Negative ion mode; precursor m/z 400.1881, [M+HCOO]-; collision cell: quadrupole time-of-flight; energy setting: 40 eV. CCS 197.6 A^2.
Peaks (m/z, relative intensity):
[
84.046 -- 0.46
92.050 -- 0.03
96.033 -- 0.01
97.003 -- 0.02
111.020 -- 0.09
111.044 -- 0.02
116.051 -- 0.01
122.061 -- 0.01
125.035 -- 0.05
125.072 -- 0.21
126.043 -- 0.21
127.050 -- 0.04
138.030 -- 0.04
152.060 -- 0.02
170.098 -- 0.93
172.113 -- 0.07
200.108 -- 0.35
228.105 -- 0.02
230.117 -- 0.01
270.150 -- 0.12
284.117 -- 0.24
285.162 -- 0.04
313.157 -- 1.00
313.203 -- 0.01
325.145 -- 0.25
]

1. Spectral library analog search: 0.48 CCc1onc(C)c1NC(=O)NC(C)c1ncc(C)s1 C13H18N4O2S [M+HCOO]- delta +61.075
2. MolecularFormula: C20H25N3O3
3. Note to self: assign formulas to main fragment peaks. 313.157 C18H21N2O3-; 170.098 C12H12N-; 84.046 C4H6NO-
4. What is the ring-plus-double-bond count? 10
5. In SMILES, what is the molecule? CCc1onc(C)c1NC(=O)NC1c2ccccc2CC12CCOCC2
